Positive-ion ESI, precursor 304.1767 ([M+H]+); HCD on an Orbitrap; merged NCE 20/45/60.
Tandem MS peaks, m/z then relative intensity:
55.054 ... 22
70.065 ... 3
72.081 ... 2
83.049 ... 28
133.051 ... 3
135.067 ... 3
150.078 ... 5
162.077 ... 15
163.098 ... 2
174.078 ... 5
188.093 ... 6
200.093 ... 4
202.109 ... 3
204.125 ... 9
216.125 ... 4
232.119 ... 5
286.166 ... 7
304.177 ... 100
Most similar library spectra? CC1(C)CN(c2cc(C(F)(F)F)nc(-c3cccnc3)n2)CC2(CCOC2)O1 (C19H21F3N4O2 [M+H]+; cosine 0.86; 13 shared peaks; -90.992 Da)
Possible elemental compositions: C15H21N5O2 (-0.3 ppm), C7H23ClFN9O (-1.3 ppm), C10H22ClN9 (+2.5 ppm), C14H25NO6 (+4.1 ppm), C12H22FN5O3 (-4.1 ppm); 9 CHNOPSFCl formulas within 5 ppm
Elemental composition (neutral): C15H21N5O2
Annotate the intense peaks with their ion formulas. 162.077 C7H8N5+; 83.049 C5H7O+; 55.054 C4H7+
Propose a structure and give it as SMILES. Cn1ncc2c(N3CC(C)(C)OC4(CCOC4)C3)ncnc21
